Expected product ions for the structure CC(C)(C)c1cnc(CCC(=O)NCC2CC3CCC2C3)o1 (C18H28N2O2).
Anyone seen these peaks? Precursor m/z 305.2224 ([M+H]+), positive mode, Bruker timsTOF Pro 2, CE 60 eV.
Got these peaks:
#m/z, intensidade %
67.0560, 3
77.0396, 22
79.0553, 54
81.0709, 65
91.0552, 13
93.0714, 4
94.0660, 10
96.0820, 20
98.0974, 100
100.0402, 24
106.0661, 16
107.0862, 9
109.1021, 10
110.0975, 5
120.0816, 10
124.0763, 5
134.0972, 45
135.0813, 4
138.0921, 5
162.0922, 7
Ion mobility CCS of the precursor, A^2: 188.5
